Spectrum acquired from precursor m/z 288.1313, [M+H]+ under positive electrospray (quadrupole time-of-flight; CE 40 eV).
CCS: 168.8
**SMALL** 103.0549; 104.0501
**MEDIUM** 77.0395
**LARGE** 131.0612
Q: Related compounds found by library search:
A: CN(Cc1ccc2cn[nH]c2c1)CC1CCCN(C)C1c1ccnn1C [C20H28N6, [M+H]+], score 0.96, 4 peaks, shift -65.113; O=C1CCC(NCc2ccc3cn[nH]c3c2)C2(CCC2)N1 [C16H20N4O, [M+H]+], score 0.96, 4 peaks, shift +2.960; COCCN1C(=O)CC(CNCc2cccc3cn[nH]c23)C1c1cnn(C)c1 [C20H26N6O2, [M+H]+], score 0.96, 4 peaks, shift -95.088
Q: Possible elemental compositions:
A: C11H21N5S2 (+0.6 ppm), C16H15F2N3 (+2.2 ppm), C12H24Cl2FNO (+7.4 ppm); 26 CHNOPSFCl formulas within 10 ppm
Q: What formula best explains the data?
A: C16H15F2N3
Q: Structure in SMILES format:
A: Fc1ccc(F)c(CCNCc2ccc3cn[nH]c3c2)c1
Q: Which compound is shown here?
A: [2-(2,5-difluorophenyl)ethyl][(1H-indazol-6-yl)methyl]amine
